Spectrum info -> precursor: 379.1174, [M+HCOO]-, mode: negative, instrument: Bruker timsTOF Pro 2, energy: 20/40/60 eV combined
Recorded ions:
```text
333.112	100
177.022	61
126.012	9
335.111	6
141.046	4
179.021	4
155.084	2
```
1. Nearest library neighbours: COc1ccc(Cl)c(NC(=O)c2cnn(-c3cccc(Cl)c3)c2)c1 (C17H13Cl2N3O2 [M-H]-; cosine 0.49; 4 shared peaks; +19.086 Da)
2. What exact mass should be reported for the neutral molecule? 334.1197
3. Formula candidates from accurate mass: C16H19ClN4O2 (-1.4 ppm), C14H23O7P (+3.2 ppm), C13H20ClFN4O3 (-4.8 ppm), C9H21F2N4O5P (-7.7 ppm), C12H22F4N2S2 (+9.4 ppm); 73 CHNOPSFCl formulas within 10 ppm
4. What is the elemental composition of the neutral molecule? C16H19ClN4O2
5. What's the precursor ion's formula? C17H20ClN4O4-
6. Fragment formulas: 333.112 C16H18ClN4O2-, 177.022 C9H6ClN2-, 141.046 C9H5N2-
7. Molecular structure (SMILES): CC(C)C(=O)NCCNC(=O)c1ccn(-c2cccc(Cl)c2)n1
